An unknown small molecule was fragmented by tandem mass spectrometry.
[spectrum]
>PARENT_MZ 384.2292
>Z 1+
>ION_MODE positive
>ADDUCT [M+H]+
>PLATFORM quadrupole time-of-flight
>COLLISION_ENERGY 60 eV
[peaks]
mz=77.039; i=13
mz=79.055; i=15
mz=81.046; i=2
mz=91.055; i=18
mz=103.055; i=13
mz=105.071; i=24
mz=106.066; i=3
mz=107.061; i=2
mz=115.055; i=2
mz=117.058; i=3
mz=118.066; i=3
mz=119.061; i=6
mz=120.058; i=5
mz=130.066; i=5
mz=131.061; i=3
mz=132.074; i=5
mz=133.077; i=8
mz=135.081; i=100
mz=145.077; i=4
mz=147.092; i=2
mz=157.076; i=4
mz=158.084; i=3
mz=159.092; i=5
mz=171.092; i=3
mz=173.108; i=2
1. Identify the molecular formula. C22H29N3O3
2. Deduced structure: COCCn1nccc1C12CCC(C1)C2C(=O)NCc1cc(C)cc(OC)c1
